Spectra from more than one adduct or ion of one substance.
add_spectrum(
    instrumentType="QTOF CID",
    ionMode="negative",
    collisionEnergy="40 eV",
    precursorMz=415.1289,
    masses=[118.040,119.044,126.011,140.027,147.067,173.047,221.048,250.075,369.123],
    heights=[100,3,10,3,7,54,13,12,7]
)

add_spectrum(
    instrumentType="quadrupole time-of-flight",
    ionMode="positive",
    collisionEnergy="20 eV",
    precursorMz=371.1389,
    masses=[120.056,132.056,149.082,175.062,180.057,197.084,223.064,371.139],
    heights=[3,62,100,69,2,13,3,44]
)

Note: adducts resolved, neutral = 370.1307 from 415.1289 as [M+HCOO]-, 370.1316 from 371.1389 as [M+H]+.
Which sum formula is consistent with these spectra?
C18H19ClN6O
Product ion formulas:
from the [M+HCOO]- precursor, 250.075 C12H13ClN3O-, 221.048 C11H10ClN2O-, 173.047 C8H5N4O-, 126.011 C6H5ClN-, 118.040 C6H4N3-
Structure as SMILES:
c12ccccn1c(CNC(=O)NC1CCN(c3cccc(Cl)c3)C1)nn2
